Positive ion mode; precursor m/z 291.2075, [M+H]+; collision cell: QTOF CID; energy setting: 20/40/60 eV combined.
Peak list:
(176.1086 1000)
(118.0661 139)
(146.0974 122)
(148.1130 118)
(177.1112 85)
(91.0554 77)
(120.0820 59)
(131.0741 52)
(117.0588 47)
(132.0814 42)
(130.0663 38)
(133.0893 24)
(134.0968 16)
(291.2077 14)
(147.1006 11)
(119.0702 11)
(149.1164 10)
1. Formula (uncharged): C17H26N2O2
2. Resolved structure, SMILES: OC1CCC(NCc2ccccc2N2CCOCC2)CC1
